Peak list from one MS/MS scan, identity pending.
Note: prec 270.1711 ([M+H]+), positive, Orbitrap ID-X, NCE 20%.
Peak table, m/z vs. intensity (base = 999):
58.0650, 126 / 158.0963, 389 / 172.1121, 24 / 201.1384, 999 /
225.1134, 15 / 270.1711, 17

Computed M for [M+H]+: 270.1711 - 1.0073 = 269.1638
Filtering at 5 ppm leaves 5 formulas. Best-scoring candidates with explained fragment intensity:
C11H24FNO5 -0.1 ppm, 9%
C15H19N5 -0.8 ppm, 100%
C7H23N7O2S +1.6 ppm, 9%
C14H23NO4 +4.1 ppm, 8%
C12H25F2NOS +4.9 ppm, 8%
Flag: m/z 201.1384 has no C11H24FNO5-derived formula; C15H19N5 gives C13H17N2+.
Preferred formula C15H19N5 -- -0.8 ppm, RDBE 9, strongest fragment support.
So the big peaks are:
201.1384 C13H17N2+, loss of C2H3N3
158.0963 C11H12N+, loss of C4H8N4
58.0650 C3H8N+, loss of C12H12N4; dimethyliminium
Substructures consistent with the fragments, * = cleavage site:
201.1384 *Cc1ccc2[nH]cc(CCN(C)C)c2c1
158.0963 *CCc1c[nH]c2ccc(C*)cc12
58.0650 *CN(C)C
What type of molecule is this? Tryptamines and derivatives
Identified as rizatriptan (C15H19N5); SMILES: CN(C)CCc1c[nH]c2ccc(Cn3cncn3)cc12
